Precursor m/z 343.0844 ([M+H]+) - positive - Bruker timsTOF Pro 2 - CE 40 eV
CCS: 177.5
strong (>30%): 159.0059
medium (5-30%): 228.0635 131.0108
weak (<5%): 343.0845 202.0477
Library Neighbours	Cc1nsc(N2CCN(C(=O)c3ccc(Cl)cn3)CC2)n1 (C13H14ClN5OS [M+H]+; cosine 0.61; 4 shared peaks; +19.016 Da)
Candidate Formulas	C14H13F3N4OS (+2.7 ppm), C10H18F4O6S (+3.2 ppm), C15H14F3N2O2P (+7.7 ppm); 103 CHNOPSFCl formulas within 10 ppm
Formula	C14H13F3N4OS
Fragments	228.0635 C11H9F3NO+; 159.0059 C7H2F3O+; 131.0108 C6H2F3+
Smiles	Cc1nsc(N2CCN(C(=O)c3cc(F)c(F)c(F)c3)CC2)n1
